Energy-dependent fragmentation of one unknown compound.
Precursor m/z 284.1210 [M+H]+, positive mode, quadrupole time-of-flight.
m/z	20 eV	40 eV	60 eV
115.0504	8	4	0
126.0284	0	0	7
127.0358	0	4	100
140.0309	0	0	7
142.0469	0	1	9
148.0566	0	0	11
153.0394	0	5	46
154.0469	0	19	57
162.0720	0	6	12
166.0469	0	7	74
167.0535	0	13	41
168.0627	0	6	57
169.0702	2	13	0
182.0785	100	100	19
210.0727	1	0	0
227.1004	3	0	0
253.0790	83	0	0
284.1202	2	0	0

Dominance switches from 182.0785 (C10H10F2N+) to 127.0358 (C7H5F2+) across the collision energy range.
1. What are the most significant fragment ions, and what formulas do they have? 253.0790 C12H11F2N2O2+, 182.0785 C10H10F2N+, 169.0702 C9H9F2N+, 168.0627 C9H8F2N+, 167.0535 C9H7F2N+, 166.0469 C9H6F2N+, 154.0469 C8H6F2N+, 153.0394 C8H5F2N+
2. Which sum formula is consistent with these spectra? C13H15F2N3O2
3. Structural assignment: N1(CC(=O)NC(=O)NC)CCCc2cc(F)c(F)cc21
